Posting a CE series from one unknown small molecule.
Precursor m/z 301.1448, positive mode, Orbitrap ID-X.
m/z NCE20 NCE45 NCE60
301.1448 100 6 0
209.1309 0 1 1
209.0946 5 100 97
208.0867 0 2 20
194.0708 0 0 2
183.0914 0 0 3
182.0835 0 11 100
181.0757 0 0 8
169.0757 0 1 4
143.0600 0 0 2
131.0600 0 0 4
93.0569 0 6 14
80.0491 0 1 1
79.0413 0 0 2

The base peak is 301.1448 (C19H17N4+) when the collision energy is low and 182.0835 (C12H10N2+) when it is high.
{"adduct": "[M+H]+", "formula": "C19H16N4", "smiles": "c1cncc(CNc2ccc(-c3cn4ccccc4n3)cc2)c1"}
